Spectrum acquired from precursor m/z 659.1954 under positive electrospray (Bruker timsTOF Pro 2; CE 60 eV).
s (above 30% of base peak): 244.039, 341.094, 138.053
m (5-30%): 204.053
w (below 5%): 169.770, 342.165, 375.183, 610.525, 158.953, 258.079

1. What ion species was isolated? [2M+Na]+
2. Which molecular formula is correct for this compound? C16H18N2O3S
3. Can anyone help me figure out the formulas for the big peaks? 138.053 C5H9NNaO2+
4. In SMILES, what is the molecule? C1CCN(C(=O)CCCc2nc3ccccc3s2)C1C(=O)O
